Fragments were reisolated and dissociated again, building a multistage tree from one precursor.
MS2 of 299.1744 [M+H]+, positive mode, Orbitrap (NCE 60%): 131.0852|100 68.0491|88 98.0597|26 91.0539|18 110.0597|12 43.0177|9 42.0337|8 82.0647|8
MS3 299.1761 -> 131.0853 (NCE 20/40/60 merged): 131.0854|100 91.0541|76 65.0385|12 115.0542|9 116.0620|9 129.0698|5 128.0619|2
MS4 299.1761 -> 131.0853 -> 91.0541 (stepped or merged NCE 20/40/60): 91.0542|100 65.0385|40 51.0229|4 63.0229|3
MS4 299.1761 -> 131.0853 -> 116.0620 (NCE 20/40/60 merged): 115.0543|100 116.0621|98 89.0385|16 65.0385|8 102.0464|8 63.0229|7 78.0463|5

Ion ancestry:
C18H23N2O2+ -(C8H12N2O2)-> C10H11+ -(C3H4)-> C7H7+
C18H23N2O2+ -(C8H12N2O2)-> C10H11+ -(CH3)-> C9H8+
Formula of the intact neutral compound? C18H22N2O2. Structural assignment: Cc1noc(C)c1CNC(=O)CC1CCCc2ccccc21.
